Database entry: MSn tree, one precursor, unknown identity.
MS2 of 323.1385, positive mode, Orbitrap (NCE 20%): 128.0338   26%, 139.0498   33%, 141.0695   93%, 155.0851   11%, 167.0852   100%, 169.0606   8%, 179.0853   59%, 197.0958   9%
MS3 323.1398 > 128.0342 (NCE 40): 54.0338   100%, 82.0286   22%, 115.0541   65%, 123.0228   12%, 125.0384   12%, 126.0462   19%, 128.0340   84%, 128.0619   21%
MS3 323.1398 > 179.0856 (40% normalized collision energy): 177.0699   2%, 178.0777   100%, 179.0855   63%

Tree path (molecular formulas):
C19H19N2O3+ -(C5H8N2O3)-> C14H11+
{"adduct": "[M+H]+", "formula": "C19H18N2O3", "smiles": "Cc1nc(C(=O)N2CC(OCc3cccc4ccccc34)C2)co1"}
